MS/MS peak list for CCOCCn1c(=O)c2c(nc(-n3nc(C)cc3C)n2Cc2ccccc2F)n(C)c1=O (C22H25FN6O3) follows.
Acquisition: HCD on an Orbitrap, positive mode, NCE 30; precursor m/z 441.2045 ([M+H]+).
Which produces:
productMz = [109.044, 136.055, 260.102, 286.117, 287.125, 298.146, 303.119, 395.162]
int = [522, 68, 30, 42, 1000, 62, 37, 556]
